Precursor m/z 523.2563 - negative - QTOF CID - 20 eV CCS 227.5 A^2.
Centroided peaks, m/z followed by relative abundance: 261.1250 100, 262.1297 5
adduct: [2M-H]-
neutral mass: 262.1317
formula: C14H18N2O3
fragments: 261.1250 C14H17N2O3-
